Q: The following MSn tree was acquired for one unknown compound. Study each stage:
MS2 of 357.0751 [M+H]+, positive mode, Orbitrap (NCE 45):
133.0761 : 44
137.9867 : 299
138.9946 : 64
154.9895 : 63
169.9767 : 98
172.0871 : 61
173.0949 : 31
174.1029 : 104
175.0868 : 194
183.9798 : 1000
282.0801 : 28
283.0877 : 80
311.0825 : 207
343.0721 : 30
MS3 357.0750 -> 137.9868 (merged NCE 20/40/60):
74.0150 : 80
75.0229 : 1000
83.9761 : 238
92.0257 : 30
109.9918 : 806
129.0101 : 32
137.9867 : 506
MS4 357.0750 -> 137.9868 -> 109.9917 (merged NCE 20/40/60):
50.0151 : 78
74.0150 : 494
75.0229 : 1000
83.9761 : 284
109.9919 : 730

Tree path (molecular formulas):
C17H14ClN4O3+ -(C10H11N4O2)-> C7H3ClO+ -(CO)-> C6H3Cl+
- State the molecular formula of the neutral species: C17H13ClN4O3
- Compound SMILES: c1cc(Cl)c(C(=O)Nc2cc(C)nn2-c2ccccc2)cc1[N+](=O)[O-]
